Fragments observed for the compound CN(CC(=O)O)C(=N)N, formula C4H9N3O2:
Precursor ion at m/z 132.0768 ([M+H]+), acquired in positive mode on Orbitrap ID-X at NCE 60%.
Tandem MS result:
mz 44.049 intens 100.0 C2H6N+ | mz 43.029 intens 32.8 CH3N2+
